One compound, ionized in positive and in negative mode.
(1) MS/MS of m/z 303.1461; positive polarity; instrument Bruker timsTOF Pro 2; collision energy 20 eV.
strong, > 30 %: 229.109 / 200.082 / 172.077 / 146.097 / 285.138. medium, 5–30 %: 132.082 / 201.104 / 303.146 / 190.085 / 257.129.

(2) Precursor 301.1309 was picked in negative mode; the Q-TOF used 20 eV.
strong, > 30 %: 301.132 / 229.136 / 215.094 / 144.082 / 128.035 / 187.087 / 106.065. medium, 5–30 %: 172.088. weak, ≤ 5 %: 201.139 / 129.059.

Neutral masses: 302.1388 from 303.1461 as [M+H]+; 302.1382 from 301.1309 as [M-H]-.
Q: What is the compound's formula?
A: C15H18N4O3
Q: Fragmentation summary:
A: from the [M+H]+ precursor, 285.138 C15H17N4O2+, 229.109 C12H13N4O+, 200.082 C11H10N3O+
Q: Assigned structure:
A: Cc1cccc(-n2nnc(C(=O)NCC(C)C(=O)O)c2C)c1
